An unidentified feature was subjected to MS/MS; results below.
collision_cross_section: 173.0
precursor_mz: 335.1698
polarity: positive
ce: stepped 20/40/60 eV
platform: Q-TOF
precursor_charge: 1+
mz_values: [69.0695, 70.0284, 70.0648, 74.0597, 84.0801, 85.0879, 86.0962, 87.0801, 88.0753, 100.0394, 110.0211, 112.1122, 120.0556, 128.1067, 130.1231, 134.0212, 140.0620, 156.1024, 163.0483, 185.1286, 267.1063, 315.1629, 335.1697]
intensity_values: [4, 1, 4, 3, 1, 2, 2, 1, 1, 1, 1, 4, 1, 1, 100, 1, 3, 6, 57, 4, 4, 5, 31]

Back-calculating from [M+H]+, 335.1698 - 1.0073 yields a neutral mass of 334.1625 Da.
Elemental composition C14H21F3N4O2 (+2.6 ppm, RDBE 5), picked from 37 formulas within 10 ppm.
How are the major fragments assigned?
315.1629 C14H21F2N4O2+, loss of hydrogen fluoride (FH)
267.1063 C9H14F3N4O2+, loss of C5H8
185.1286 C9H17N2O2+, loss of C5H5F3N2
163.0483 C6H6F3N2+, loss of C8H16N2O2
156.1024 C8H14NO2+, loss of C6H8F3N3
130.1231 C7H16NO+, loss of C7H6F3N3O
112.1122 C7H14N+, loss of C7H8F3N3O2
70.0648 C4H8N+, loss of C10H14F3N3O2
69.0695 C5H9+, loss of C9H13F3N4O2
The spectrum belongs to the C14H21F3N4O2 compound CCC1(C)CN(C(=O)NCc2cn(C)nc2C(F)(F)F)CCO1.
